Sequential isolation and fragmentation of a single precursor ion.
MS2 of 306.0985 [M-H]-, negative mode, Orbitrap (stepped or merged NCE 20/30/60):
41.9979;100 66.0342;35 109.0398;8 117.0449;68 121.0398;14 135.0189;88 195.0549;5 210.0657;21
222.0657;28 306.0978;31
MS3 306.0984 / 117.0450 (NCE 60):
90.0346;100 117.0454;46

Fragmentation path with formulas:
C16H12N5O2-, minus C9H7N3O2 gives C7H5N2-
formula	C16H13N5O2
smiles	c1(Cn2cccc2C(=O)Nc2cccc(C#N)c2)noc(C)n1
name	N-(3-cyanophenyl)-1-[(5-methyl-1,2,4-oxadiazol-3-yl)methyl]-1H-pyrrole-2-carboxamide
